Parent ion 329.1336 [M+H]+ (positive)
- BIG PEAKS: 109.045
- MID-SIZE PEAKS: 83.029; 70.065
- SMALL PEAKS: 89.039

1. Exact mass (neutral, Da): 328.1257
2. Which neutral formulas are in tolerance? C15H21FN2O3S (+1.9 ppm), C20H18F2O2 (-3.5 ppm), C10H22ClFN6OS (+4.5 ppm); 59 CHNOPSFCl formulas within 10 ppm
3. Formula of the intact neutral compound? C15H21FN2O3S
4. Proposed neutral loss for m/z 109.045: C8H16N2O3S
5. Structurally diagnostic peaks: 109.045 = fluorobenzyl, 70.065 = pyrrolinium (proline/pyrrolidine immonium)
6. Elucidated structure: CCCS(=O)(=O)N1CCCC1C(=O)NCc1ccc(F)cc1
7. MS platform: Bruker timsTOF Pro 2
8. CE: 60 eV
9. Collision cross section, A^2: 176.4
